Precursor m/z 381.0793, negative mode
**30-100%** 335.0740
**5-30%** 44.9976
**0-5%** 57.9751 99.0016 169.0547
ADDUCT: [M+HCOO]-
FORMULA: C15H17ClN4OS
PRECURSOR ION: C16H18ClN4O3S-
GROUPS: amide; benzene ring; aryl chloride
SMILES: Cc1nnc(N2CC(NC(=O)CCc3cccc(Cl)c3)C2)s1
INSTRUMENT: Orbitrap ID-X
COLLISION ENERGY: 20% (normalized)
